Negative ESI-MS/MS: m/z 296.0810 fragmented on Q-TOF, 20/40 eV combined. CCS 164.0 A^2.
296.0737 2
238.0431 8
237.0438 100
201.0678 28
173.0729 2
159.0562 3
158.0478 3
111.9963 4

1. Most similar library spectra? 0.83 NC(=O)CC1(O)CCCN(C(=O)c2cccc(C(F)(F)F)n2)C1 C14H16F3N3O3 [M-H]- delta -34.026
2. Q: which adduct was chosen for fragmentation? [M-H]-
3. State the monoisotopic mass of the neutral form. 297.0880
4. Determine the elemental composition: C13H16ClN3O3
5. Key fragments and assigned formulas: 237.0438 C11H10ClN2O2-; 201.0678 C11H9N2O2-; 159.0562 C9H7N2O-; 111.9963 C5H3ClN-
6. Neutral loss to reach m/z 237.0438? C2H5NO
7. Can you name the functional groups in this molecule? amide; alcohol; pyridine; piperidine; aryl chloride
8. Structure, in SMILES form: NC(=O)CC1(O)CCCN(C(=O)c2cncc(Cl)c2)C1
